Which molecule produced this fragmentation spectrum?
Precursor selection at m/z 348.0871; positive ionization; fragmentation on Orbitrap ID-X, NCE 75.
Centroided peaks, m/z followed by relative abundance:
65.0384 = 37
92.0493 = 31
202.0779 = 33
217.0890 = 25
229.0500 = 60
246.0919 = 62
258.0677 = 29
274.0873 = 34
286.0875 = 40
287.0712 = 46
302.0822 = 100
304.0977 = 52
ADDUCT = [M+H]+
NEUTRAL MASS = 347.0794
PRECURSOR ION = C20H14NO5+
FORMULA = C20H13NO5
NAME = 6-Aminofluorescein
SMILES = Nc1ccc2c(c1)C1(OC2=O)c2ccc(O)cc2Oc2cc(O)ccc21
